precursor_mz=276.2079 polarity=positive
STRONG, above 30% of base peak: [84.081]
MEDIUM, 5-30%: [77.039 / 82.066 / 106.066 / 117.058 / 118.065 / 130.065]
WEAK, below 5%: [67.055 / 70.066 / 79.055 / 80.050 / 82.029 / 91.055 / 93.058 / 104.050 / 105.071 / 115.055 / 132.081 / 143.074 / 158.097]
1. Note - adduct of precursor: [M+H]+
2. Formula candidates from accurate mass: C14H30NO2P (-2.9 ppm), C16H25N3O (+3.1 ppm), C15H30ClNO (-3.5 ppm), C13H29N3OS (-9.1 ppm); 6 CHNOPSFCl formulas within 10 ppm
3. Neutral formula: C16H25N3O
4. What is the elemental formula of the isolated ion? C16H26N3O+
5. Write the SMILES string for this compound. CC(C)(C)NC(=O)N1CCCC(Nc2ccccc2)C1
6. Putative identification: N-tert-butyl-3-(phenylamino)piperidine-1-carboxamide
7. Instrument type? Bruker timsTOF Pro 2
8. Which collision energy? 60 eV
9. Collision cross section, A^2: 169.3
